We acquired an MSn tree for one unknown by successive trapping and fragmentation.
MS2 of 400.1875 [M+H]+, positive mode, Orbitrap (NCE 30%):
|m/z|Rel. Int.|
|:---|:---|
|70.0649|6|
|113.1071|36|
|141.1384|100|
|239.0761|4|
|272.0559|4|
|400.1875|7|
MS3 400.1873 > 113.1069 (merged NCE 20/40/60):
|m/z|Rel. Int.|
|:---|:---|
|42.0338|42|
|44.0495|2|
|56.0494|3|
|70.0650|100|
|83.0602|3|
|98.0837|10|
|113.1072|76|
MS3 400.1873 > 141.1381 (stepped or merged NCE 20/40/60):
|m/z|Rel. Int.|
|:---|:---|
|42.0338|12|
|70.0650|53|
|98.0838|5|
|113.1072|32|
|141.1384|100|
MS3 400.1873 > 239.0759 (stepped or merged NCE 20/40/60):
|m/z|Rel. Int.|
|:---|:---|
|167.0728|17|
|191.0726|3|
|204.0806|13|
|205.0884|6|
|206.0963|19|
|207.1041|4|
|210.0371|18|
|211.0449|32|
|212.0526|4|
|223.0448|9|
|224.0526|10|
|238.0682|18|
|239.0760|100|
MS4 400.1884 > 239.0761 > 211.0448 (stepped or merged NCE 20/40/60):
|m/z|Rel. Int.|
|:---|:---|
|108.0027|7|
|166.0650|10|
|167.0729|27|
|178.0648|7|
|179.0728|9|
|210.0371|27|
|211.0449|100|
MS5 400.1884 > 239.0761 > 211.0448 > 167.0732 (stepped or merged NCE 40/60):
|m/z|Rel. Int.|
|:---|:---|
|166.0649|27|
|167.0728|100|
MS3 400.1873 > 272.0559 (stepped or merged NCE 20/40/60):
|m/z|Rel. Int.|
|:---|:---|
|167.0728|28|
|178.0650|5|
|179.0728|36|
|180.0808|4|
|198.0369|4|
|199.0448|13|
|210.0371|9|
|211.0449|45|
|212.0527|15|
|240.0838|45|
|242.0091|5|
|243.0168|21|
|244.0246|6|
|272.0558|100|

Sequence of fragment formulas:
C22H30N3S2+ -(C16H17NS2)-> C6H13N2+
C22H30N3S2+ -(C14H13NS2)-> C8H17N2+
C22H30N3S2+ -(C7H17N2S)-> C15H13NS+ -(C2H4)-> C13H9NS+ -(CS)-> C12H9N+
C22H30N3S2+ -(C7H16N2)-> C15H14NS2+
Give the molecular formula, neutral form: C22H29N3S2. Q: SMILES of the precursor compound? CCSc1ccc2c(c1)N(CCCN1CCN(C)CC1)c1ccccc1S2. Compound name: thiethylperazine.
